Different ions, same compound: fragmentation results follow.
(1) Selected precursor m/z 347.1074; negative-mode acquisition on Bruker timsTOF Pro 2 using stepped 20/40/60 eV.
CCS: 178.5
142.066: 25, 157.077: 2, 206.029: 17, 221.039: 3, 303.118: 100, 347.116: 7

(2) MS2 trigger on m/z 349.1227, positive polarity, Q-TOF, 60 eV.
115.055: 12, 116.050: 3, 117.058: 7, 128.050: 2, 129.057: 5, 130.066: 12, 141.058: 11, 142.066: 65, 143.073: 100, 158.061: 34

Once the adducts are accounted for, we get 348.1147 from 347.1074 as [M-H]-, 348.1154 from 349.1227 as [M+H]+.
1. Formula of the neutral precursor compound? C17H20N2O4S
2. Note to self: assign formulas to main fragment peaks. from the [M-H]- precursor, 303.118 C16H19N2O2S-; 221.039 C10H9N2O2S-; 206.029 C10H8NO2S-; 142.066 C10H8N-
3. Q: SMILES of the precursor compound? CCC1C(C(=O)O)CCN1S(=O)(=O)c1c(C)ccc2ncccc12
4. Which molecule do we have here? 2-ethyl-1-[(6-methylquinolin-5-yl)sulfonyl]pyrrolidine-3-carboxylic acid
